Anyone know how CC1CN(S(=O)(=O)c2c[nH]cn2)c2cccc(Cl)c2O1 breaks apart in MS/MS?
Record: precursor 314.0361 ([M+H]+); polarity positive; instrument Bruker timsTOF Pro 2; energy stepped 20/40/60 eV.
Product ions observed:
+++ (> 30 %): 154.0057 [C7H5ClNO+],183.0447
++ (5–30 %): 98.9999 [C5H4Cl+],126.9950 [C6H4ClO+],142.0057 [C6H5ClNO+],182.0370 [C9H9ClNO+]
+ (≤ 5 %): 114.0115 [C3H4N3S+],147.0681,165.0106 [C9H6ClO+],168.0202 [C8H7ClNO+],314.0369 [C12H13ClN3O3S+]
